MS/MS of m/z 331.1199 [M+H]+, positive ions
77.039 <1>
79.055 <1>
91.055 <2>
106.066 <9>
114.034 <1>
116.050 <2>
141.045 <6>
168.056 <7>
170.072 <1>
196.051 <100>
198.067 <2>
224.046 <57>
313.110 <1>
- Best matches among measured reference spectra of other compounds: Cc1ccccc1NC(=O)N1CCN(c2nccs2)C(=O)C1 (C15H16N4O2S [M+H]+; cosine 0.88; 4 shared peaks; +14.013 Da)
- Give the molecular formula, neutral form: C19H14N4O2
- Elemental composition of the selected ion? C19H15N4O2+
- Top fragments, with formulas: 224.046 C12H6N3O2+; 196.051 C11H6N3O+; 106.066 C7H8N+
- Structural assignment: Cc1ccc(NC(=O)c2cccc(Oc3cnc(C#N)cn3)c2)cc1
- Instrument: Bruker timsTOF Pro 2
- Energy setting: 40 eV
- CCS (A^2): 190.1
